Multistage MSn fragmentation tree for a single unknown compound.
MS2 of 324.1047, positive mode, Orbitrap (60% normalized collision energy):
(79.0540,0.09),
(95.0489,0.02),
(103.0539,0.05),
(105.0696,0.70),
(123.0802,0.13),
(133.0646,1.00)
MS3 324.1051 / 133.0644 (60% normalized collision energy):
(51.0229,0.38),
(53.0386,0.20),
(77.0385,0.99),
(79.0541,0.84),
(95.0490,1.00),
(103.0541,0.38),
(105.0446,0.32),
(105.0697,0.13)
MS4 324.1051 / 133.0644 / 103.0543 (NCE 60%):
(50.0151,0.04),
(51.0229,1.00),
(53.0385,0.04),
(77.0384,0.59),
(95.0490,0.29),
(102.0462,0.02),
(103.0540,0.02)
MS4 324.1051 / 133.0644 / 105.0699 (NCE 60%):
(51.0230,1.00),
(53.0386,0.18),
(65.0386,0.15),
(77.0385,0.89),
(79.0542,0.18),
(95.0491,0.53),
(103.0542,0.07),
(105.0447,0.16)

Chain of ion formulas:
C19H18NO2S+, minus C10H9NOS gives C9H9O+, minus CH2O gives C8H7+
C19H18NO2S+, minus C10H9NOS gives C9H9O+, minus CO gives C8H9+
ADDUCT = [M+H-H2O]+
FORMULA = C19H19NO3S
SMILES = Cc1ccc(C(=O)NCC(O)c2cc(-c3ccco3)cs2)c(C)c1
